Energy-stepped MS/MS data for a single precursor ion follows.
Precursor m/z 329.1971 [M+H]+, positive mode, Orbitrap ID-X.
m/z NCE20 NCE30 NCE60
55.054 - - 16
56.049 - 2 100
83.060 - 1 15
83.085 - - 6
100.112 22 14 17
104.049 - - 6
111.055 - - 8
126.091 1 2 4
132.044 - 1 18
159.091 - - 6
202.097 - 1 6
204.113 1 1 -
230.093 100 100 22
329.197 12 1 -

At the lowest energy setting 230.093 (C12H12N3O2+) is the base peak; at the highest, 56.049 (C3H6N+) is.
1. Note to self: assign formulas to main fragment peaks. 230.093 C12H12N3O2+, 100.112 C6H14N+, 83.060 C4H7N2+, 56.049 C3H6N+, 55.054 C4H7+
2. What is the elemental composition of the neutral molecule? C18H24N4O2
3. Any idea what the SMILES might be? Cc1c(NC(=O)N2CCC(C)CC2)c(=O)n(-c2ccccc2)n1C
